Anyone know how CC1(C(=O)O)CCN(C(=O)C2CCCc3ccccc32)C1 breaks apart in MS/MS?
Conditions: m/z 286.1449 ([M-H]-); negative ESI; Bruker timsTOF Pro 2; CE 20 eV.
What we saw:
128.0719[90]
131.0866[7]
242.1542[9]
286.1447[100]
